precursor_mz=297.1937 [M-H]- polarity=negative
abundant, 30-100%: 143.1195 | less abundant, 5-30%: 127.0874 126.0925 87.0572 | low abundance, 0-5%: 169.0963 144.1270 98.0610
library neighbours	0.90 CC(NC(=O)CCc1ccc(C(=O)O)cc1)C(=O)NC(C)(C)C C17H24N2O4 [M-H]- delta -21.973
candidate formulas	C14H26N4O3 (+1.6 ppm), C11H27FN4O4 (-2.2 ppm), C9H27ClN8O (+4.5 ppm), C8H27N8O2P (+5.1 ppm), C14H29ClF2N2 (+7.5 ppm); 9 CHNOPSFCl formulas within 10 ppm
formula	C14H26N4O3
smiles	CCC(C)NC(=O)C(C)NC(=O)NCCNC(=O)C1CC1
name	N-(butan-2-yl)-2-({[2-(cyclopropylformamido)ethyl]carbamoyl}amino)propanamide
instrument	Bruker timsTOF Pro 2
collision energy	40 eV
ccs	172.8
